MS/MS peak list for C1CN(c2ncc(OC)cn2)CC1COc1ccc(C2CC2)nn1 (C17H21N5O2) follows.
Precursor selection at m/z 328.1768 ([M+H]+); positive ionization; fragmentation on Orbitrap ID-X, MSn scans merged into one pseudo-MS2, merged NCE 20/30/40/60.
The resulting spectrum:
68.0368 <19>,
95.0477 <10>,
123.0426 <14>,
127.0500 <13>,
138.0660 <90>,
164.0817 <46>,
192.1131 <100>,
328.1768 <71>
